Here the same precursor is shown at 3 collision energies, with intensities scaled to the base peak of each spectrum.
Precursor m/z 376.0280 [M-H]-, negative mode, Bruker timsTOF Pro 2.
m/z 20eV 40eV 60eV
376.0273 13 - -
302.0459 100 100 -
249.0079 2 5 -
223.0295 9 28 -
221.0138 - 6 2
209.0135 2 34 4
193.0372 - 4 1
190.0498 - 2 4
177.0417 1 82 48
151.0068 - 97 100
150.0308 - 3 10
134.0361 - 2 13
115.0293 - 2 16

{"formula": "C15H12ClN5O3S", "smiles": "Cc1nc2c(=O)[nH]c(SCC(=O)Nc3cccc(Cl)c3)nc2nc1O"}
